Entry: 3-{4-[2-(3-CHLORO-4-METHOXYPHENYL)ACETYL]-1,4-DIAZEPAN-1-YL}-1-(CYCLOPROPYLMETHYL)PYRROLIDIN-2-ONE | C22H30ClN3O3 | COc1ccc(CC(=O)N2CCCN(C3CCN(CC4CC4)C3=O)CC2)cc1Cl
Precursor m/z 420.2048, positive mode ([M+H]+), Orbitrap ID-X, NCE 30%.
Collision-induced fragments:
{peak 84.0806 94 [C5H10N+], peak 127.1228 54 [C7H15N2+], peak 181.1336 52 [C10H17N2O+], peak 195.1493 73 [C11H19N2O+], peak 238.1914 999 [C13H24N3O+], peak 240.0787 283 [C12H15ClNO2+], peak 309.1367 336 [C16H22ClN2O2+], peak 420.2044 278 [C22H31ClN3O3+]}
